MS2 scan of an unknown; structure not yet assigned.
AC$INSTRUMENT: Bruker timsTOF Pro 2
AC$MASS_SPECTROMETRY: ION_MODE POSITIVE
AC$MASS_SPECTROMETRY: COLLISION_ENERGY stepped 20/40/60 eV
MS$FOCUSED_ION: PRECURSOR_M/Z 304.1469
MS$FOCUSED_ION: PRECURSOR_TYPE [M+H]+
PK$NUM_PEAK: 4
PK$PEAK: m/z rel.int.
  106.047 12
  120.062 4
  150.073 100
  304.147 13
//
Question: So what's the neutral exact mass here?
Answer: 303.1394
Question: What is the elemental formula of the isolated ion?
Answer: C13H20F2N3O3+
Question: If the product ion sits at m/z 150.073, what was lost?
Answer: C7H10N2O2
Question: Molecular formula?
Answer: C13H19F2N3O3
Question: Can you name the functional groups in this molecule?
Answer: tertiary amine
Question: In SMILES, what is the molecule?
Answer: FC1(F)COCCN(Cc2nnc(C3CCCOC3)o2)C1
Question: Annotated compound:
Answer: 6,6-difluoro-4-{[5-(oxan-3-yl)-1,3,4-oxadiazol-2-yl]methyl}-1,4-oxazepane
